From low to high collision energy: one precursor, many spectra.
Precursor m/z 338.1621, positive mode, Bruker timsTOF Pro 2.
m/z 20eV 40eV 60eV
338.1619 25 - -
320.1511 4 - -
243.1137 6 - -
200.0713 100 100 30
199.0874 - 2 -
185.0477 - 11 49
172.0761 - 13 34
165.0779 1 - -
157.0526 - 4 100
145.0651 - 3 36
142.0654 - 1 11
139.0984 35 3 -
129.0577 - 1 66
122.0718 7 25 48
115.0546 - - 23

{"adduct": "[M+H]+", "formula": "C18H19N5O2", "smiles": "COc1cccc(-c2c[nH]cc2C(=O)NCCNc2ncccn2)c1"}
